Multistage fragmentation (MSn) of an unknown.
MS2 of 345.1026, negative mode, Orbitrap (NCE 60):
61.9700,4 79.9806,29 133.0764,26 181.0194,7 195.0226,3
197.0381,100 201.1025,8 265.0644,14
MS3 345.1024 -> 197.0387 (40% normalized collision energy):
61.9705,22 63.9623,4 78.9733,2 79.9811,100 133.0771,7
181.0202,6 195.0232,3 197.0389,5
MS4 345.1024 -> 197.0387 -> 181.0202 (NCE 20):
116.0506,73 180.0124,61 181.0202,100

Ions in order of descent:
C16H17N4O3S- -(C8H8N2O)-> C8H9N2O2S- -(H2N)-> C8H7NO2S-
ADDUCT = [M-H]-
FORMULA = C16H18N4O3S
SMILES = O=C(C1CC1)N1CCc2ccc(S(=O)(=O)NCc3ccn[nH]3)cc21
